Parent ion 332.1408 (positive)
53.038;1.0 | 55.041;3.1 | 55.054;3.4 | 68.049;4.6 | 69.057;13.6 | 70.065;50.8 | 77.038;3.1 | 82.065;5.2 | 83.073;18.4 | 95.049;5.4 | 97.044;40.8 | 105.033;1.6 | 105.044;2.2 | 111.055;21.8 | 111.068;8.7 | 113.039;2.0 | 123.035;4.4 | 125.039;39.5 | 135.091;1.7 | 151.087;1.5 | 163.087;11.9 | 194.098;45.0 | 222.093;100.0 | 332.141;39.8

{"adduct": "[M+H]+", "formula": "C17H18FN3O3", "precursor_ion": "C17H19FN3O3+", "diagnostic_ions": "70.065 = pyrrolinium (proline/pyrrolidine immonium)", "smiles": "Cc1ccc(OC2CCN(C(=O)COc3ccccc3F)C2)nn1", "instrument": "Orbitrap ID-X", "collision_energy": "merged NCE 15/20/60"}
